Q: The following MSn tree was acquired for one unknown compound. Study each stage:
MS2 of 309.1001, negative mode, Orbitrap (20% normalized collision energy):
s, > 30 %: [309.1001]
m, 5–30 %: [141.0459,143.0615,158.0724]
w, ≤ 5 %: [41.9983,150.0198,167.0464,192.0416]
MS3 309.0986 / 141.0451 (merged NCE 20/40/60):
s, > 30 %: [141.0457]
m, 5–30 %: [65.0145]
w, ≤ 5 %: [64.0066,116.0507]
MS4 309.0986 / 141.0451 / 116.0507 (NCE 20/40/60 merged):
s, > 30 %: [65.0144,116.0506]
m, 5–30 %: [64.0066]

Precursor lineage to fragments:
C16H13N4O3-, minus C7H8N2O3 gives C9H5N2-
{"adduct": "[M-H]-", "formula": "C16H14N4O3", "smiles": "c1(C=NNC(=O)CNC(=O)c2ccco2)c[nH]c2ccccc12"}
